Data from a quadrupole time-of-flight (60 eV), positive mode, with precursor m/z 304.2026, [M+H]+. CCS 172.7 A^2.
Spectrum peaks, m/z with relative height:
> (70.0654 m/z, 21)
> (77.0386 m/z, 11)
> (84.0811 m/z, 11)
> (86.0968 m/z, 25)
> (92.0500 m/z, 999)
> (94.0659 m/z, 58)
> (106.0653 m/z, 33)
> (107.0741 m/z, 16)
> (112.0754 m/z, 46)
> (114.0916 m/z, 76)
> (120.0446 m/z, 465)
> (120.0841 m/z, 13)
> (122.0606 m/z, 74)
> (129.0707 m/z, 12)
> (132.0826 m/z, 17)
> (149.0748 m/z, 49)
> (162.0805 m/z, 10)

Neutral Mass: 303.1947
Precursor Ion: C17H26N3O2+
Fragments: 122.0606 C7H8NO+; 120.0446 C7H6NO+; 114.0916 C6H12NO+; 112.0754 C6H10NO+; 106.0653 C7H8N+; 94.0659 C6H8N+; 92.0500 C6H6N+
Formula: C17H25N3O2
Rdbe: 7
Groups: amide; tertiary amine; pyridine; morpholine
Smiles: Cc1ccc(C(=O)N(CC2CC2)CC2CN(C)CCO2)cn1
